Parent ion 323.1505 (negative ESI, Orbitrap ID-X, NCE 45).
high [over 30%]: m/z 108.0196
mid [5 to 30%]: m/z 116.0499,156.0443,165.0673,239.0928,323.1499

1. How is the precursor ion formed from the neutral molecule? [M-H]-
2. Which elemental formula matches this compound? C18H20N4O2
3. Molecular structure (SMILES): C(C(=O)Nc1cnn(C2CCOCC2)c1)n1ccc2ccccc21
